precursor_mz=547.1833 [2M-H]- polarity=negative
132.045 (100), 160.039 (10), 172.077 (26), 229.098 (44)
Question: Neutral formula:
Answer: C14H14N2O4
Question: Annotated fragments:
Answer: 229.098 C13H13N2O2-, 160.039 C9H6NO2-, 132.045 C8H6NO-
Question: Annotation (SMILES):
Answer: Cc1ccc2oc(C(=O)N3CCCC3C(=O)O)cc2n1
Question: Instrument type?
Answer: Bruker timsTOF Pro 2
Question: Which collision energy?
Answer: 60 eV
Question: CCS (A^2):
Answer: 278.2
